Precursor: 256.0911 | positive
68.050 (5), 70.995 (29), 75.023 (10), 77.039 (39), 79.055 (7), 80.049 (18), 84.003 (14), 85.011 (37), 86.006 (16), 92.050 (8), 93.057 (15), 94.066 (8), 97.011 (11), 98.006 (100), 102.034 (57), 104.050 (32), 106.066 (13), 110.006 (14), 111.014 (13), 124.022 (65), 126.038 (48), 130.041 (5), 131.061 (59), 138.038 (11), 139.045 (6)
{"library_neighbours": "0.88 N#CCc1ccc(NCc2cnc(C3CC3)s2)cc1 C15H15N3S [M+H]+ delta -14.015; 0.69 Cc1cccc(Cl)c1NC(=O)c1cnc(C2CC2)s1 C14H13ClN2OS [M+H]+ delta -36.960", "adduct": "[M+H]+", "neutral_mass": "255.0830", "formula": "C14H13N3S", "precursor_ion": "C14H14N3S+", "fragments": "131.061 C8H7N2+, 124.022 C6H6NS+, 98.006 C4H4NS+", "smiles": "N#Cc1ccc(NCc2cnc(C3CC3)s2)cc1", "instrument": "Bruker timsTOF Pro 2", "collision_energy": "60 eV", "ccs": "166.7"}
